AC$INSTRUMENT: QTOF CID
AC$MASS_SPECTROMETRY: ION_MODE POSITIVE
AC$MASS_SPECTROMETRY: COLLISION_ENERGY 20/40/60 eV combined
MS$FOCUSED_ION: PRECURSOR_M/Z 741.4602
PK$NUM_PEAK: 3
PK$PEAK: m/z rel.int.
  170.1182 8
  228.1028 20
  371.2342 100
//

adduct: [2M+H]+
formula: C22H30N2O3
fragments: 371.2342 C22H31N2O3+; 228.1028 C14H14NO2+; 170.1182 C9H16NO2+
smiles: CCCC1(CO)CCN(C(=O)c2c(C)n(C3CC3)c3ccc(OC)cc23)C1
